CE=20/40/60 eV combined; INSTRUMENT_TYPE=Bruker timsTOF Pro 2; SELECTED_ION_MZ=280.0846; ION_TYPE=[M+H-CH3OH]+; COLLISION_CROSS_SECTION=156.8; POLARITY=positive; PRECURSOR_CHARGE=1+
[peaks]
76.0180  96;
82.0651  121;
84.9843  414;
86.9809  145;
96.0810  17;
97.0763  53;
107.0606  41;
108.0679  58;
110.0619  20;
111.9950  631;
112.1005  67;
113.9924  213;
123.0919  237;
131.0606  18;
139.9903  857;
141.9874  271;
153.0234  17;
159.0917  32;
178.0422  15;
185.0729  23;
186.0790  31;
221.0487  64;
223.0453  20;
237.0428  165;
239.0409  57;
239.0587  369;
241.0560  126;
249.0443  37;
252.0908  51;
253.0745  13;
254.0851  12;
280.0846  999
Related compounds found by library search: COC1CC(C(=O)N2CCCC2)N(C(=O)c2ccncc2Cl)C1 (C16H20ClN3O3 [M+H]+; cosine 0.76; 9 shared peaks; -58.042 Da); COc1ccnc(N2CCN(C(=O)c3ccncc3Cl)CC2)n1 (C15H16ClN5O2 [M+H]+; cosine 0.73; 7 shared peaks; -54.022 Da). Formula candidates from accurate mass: C14H18ClN3O3 (-0.4 ppm), C12H14F5N3O (-7.0 ppm), C14H17NO7 (+9.8 ppm); 40 CHNOPSFCl formulas within 10 ppm. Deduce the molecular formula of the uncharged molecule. C14H18ClN3O3. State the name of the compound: 1-(3-chloropyridine-4-carbonyl)-2-(methoxymethyl)-N-methylpyrrolidine-2-carboxamide. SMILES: CNC(=O)C1(COC)CCCN1C(=O)c1ccncc1Cl.
